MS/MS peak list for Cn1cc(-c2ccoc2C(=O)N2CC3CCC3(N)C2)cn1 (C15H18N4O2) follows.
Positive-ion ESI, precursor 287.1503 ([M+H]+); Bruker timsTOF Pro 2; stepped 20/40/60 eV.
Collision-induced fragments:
strong (>30%): 119.061 175.051
medium (5-30%): 97.040 134.025 139.087 149.072 160.028 192.078 270.124 287.151
weak (<5%): 96.081 147.056
Ion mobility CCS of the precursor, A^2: 168.1
